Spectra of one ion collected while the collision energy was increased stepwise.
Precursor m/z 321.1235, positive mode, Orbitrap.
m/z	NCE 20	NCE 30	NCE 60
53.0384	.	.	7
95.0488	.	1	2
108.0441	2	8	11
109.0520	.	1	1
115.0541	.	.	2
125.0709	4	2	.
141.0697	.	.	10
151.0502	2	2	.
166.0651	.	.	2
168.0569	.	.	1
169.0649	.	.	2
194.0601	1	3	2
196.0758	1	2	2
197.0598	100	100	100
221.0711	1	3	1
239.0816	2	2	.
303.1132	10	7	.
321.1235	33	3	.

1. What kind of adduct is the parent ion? [M+H]+
2. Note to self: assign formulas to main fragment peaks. 197.0598 C13H9O2+, 108.0441 C6H6NO+
3. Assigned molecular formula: C19H16N2O3
4. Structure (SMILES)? Cc1ccc(C=NNC(=O)c2ccccc2Oc2ccccc2)o1
